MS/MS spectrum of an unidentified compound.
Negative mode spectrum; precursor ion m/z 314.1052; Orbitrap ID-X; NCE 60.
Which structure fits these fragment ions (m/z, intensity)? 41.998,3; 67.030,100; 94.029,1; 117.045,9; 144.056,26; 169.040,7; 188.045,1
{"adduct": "[M-H]-", "formula": "C18H13N5O", "smiles": "O=C(Nc1cccc2ncccc12)c1ccc(-n2cccn2)nc1"}
